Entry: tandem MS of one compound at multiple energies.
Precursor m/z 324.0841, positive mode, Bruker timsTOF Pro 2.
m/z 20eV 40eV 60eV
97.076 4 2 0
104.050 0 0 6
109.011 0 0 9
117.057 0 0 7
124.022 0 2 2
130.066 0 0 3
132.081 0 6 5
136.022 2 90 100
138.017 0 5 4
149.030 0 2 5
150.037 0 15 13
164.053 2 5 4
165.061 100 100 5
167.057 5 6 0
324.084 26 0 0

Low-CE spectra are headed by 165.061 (C9H11NS+); high-CE spectra are headed by 136.022 (C7H6NS+).
Adduct: [M+H]+
Fragments: 165.061 C9H11NS+, 150.037 C8H8NS+, 136.022 C7H6NS+
Formula: C14H17N3O2S2
Smiles: c1c(S(=O)(=O)N2CC(C)Sc3ccccc32)nc(C)n1C
